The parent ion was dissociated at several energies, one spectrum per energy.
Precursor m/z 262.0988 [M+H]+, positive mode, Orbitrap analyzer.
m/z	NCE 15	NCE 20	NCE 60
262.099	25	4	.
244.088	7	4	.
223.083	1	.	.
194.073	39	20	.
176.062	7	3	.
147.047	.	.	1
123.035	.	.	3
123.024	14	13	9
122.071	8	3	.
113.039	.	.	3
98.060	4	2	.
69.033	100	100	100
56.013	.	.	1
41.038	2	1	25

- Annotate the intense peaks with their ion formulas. 194.073 C9H9FN3O+; 69.033 C4H5O+; 41.038 C3H5+
- Molecular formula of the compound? C13H12FN3O2
- Which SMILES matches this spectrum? O=C(NCc1noc(-c2ccc(F)cc2)n1)C1CC1
